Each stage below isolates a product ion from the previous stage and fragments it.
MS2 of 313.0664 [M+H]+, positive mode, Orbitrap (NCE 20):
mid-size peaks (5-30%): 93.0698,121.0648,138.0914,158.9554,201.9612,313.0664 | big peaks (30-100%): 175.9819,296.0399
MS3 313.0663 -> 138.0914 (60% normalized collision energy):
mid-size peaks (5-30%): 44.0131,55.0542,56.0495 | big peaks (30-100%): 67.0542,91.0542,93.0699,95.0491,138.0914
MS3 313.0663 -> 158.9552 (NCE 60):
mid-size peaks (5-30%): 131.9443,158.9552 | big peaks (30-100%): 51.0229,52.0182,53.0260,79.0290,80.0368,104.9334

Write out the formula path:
C12H18BrN4O+ -(C4H6BrN3)-> C8H12NO+
C12H18BrN4O+ -(C8H14N2O)-> C4H4BrN2+
Question: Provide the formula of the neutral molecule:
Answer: C12H17BrN4O
Question: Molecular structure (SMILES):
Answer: C1C(C(=O)NCc2[nH]ncc2Br)CC2C(N)CC12
